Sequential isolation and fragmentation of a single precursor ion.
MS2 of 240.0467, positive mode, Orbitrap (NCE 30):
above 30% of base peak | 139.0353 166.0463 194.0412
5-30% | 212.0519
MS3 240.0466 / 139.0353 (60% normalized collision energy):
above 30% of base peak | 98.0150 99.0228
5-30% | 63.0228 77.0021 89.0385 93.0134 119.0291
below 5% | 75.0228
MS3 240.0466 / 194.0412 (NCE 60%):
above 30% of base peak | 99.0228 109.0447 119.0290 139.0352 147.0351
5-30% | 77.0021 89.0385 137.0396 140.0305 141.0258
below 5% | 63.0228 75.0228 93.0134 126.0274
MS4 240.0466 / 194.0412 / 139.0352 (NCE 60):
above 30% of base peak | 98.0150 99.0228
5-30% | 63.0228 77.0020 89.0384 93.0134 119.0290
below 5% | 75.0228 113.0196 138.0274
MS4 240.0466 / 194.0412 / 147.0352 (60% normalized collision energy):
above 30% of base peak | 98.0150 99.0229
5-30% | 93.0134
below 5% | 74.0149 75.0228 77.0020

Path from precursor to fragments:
C11H8F2NO3+, minus CH2O2 gives C10H6F2NO+, minus C2HNO gives C8H5F2+
1. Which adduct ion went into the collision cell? [M+H]+
2. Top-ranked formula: C11H7F2NO3
3. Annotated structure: O=C(O)Cc1coc(-c2ccc(F)c(F)c2)n1
